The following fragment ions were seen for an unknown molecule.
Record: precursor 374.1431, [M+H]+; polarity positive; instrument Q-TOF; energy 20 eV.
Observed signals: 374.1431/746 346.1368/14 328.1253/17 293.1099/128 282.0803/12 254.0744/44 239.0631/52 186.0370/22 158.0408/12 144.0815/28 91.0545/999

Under [M+H]+, neutral M equals 374.1431 - 1.0073 = 373.1358 Da.
formula_candidates=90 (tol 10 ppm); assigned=C18H17F2N5O2; error=+2.1 ppm; rdbe=12
Observed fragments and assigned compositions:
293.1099 C15H15F2N2O2+, loss of C3H3N3
91.0545 C7H7+, loss of C11H11F2N5O2; benzyl/tropylium
Confirmed: O=C(c1cccc(OCC(F)F)n1)N(Cc1ccccc1)Cc1c[nH]nn1 (C18H17F2N5O2).
